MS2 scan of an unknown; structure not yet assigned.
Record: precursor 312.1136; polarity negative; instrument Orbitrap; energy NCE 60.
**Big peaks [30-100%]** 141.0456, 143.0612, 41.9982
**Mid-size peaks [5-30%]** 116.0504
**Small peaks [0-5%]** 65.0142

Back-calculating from [M-H]-, 312.1136 + 1.0073 yields a neutral mass of 313.1209 Da.
Of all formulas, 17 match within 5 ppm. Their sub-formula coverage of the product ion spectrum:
C12H19N5O3S +0.1 ppm, 100%
C10H13F2N9O -0.8 ppm, 100%
C20H15N3O -2.0 ppm, 100%
Result: C20H15N3O (-2.0 ppm, RDBE 15). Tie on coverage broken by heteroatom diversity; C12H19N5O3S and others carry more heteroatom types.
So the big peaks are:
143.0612 C9H7N2-, loss of C11H7NO
141.0456 C9H5N2-, loss of C11H9NO
116.0504 C8H6N-, loss of C12H8N2O
41.9982 CNO-, loss of C19H14N2; cyanate
Compound: N'-(1H-indol-3-ylmethylene)-1-naphthohydrazide. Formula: C20H15N3O. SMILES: O=C(NN=Cc1c[nH]c2ccccc12)c1cccc2ccccc12.
